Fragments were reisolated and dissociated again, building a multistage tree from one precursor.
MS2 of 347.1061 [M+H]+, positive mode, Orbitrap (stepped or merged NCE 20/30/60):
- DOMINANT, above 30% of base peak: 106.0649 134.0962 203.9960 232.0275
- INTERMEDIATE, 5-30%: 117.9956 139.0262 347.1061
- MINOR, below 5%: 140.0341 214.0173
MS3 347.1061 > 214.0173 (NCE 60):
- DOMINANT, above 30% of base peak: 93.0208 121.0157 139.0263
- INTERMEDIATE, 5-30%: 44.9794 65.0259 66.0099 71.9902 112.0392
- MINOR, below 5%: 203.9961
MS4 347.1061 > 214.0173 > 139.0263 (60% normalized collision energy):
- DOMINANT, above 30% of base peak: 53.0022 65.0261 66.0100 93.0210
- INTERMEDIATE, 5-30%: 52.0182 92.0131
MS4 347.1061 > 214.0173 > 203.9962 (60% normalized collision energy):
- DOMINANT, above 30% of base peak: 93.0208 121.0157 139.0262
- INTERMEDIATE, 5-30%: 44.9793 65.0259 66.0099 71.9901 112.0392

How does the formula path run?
C17H19N2O4S+ -(C9H11N)-> C8H8NO4S+
Neutral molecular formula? C17H18N2O4S. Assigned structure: CCS(=O)(=O)c1c[nH]c(=O)c(C(=O)N2CCCc3ccccc32)c1.
